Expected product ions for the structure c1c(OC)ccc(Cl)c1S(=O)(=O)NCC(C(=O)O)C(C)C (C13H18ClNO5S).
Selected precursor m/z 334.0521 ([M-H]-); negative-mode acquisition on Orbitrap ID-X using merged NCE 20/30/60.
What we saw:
High [over 30%]: 219.984 [C7H7ClNO3S-]
Mid [5 to 30%]: 77.966 [NO2S-]	105.022	121.017	140.999	156.022	334.054 [C13H17ClNO5S-]
Low [up to 5%]: 79.981 [H2NO2S-]	168.984	204.961
